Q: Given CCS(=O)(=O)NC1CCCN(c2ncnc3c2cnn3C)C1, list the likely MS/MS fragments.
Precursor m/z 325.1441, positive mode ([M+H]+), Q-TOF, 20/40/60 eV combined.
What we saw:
strong (>30%): 188.0935 216.1246 325.1448
medium (5-30%): 133.0512 162.0776 174.0776
weak (<5%): 134.0588 175.0855
CCS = 169.8
